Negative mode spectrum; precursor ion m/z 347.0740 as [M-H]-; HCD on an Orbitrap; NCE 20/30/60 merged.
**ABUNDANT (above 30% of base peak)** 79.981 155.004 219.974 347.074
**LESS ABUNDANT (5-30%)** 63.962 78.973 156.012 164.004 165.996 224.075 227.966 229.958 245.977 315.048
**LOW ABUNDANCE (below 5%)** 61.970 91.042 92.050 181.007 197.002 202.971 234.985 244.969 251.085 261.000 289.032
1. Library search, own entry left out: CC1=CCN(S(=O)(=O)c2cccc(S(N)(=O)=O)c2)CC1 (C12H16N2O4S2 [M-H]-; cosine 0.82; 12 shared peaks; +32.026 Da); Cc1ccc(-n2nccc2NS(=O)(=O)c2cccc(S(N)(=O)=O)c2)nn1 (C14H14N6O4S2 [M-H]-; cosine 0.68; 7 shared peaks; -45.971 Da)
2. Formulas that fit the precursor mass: C13H20N2O5S2 (-0.3 ppm), C11H14F2N6O3S (-1.0 ppm), C10H18F2N2O7S (+2.9 ppm), C13H14F6O4 (+4.7 ppm); 58 CHNOPSFCl formulas within 5 ppm
3. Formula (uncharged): C13H20N2O5S2
4. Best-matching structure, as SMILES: COC1CC(NS(=O)(=O)c2cccc(S(N)(=O)=O)c2)C1(C)C
